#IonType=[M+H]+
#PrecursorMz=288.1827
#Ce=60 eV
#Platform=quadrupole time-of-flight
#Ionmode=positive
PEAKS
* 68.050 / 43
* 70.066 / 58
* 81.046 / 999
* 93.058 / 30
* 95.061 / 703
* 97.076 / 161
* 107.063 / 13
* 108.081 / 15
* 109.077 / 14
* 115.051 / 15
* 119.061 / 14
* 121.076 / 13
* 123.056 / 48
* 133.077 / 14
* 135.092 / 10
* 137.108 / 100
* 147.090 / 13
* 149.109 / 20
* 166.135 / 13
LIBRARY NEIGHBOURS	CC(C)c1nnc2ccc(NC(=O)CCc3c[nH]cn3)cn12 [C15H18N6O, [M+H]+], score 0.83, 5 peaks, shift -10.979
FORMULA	C15H21N5O
PRECURSOR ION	C15H22N5O+
FRAGMENTS	137.108 C8H13N2+, 97.076 C5H9N2+, 95.061 C5H7N2+, 81.046 C4H5N2+, 70.066 C4H8N+
RDBE	8
SMILES	C1CCN(C(=O)CCc2c[nH]cn2)CC1c1cc(C)n[nH]1
